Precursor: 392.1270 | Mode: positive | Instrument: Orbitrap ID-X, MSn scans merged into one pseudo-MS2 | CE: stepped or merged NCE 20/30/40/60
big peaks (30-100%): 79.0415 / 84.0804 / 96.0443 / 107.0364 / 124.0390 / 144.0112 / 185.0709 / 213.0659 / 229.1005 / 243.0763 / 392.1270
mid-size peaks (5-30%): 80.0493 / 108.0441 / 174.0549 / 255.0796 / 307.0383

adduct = [M+H]+
neutral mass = 391.1202
candidate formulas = C10H25N5O7S2 (+0.5 ppm), C18H21N3O5S (-1.2 ppm), C17H24F2NO3PS (+3.7 ppm), C10H21Cl2F2N9O (-4.3 ppm); 69 CHNOPSFCl formulas within 5 ppm
formula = C18H21N3O5S
fragments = 243.0763 C13H11N2O3+, 107.0364 C6H5NO+, 96.0443 C5H6NO+
smiles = C1CCCCN1S(=O)(=O)c1cc(C(=O)Nc2ccc3c(c2)OCO3)n(C)c1
